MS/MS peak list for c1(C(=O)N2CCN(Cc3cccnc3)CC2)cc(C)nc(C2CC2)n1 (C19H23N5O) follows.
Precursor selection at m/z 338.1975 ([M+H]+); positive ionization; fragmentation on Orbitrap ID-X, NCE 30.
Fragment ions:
92.049 10 C6H6N+
94.065 100 C6H8N+
133.076 2 C8H9N2+
135.091 5 C8H11N2+
162.102 3 C9H12N3+
204.113 52 C11H14N3O+
229.145 35 C13H17N4+
230.129 5 C13H16N3O+
245.140 49 C13H17N4O+
295.155 17 C17H19N4O+
320.187 11 C19H22N5+
338.197 10 C19H24N5O+
